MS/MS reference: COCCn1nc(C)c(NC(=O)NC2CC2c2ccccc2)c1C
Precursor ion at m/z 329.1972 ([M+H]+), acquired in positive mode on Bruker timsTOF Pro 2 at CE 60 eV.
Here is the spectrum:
  80.050: 18 (C5H6N+)
  91.055: 100 (C7H7+)
  94.065: 13 (C6H8N+)
  95.061: 28 (C5H7N2+)
  109.076: 8 (C6H9N2+)
  115.055: 93 (C9H7+)
  117.071: 45 (C9H9+)
  119.061: 8 (C7H7N2+)
  119.073: 8 (C8H9N+)
  121.040: 23 (C6H5N2O+)
  121.077: 12 (C7H9N2+)
  122.048: 15 (C6H6N2O+)
  123.056: 19 (C6H7N2O+)
  138.067: 19 (C6H8N3O+)
  164.083: 47 (C8H10N3O+)
CCS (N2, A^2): 183.3
